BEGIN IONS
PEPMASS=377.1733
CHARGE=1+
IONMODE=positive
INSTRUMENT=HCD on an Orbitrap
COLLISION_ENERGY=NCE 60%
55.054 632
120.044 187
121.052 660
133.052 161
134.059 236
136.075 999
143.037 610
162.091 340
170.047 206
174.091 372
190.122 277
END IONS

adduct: [M+H]+
neutral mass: 376.1666
fragments: 190.122 C12H16NO+, 174.091 C11H12NO+, 170.047 C7H9ClN3+, 162.091 C10H12NO+, 143.037 C6H8ClN2+, 136.075 C8H10NO+, 134.059 C8H8NO+, 55.054 C4H7+
formula: C19H25ClN4O2
rdbe: 9
smiles: c1ccc(N2CCC(NC(=O)Cn3nc(C)c(Cl)c3C)CC2)c(OC)c1
